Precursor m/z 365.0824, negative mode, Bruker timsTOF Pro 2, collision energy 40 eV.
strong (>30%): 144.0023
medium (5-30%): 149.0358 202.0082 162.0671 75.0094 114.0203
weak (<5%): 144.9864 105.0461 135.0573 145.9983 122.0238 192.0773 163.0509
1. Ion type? [M-H]-
2. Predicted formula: C16H16ClFN4O3
3. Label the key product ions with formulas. 202.0082 C8H6ClFNO2-, 149.0358 C7H5N2O2-, 144.0023 C6H4ClFN-
4. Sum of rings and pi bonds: 10
5. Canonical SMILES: Fc1cccc(NC(=O)C2OCC(=O)N(C)C2c2cnn(C)c2)c1Cl
6. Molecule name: rac-(2R,3S)-N-(2-chloro-3-fluorophenyl)-4-methyl-3-(1-methyl-1H-pyrazol-4-yl)-5-oxomorpholine-2-carboxamide
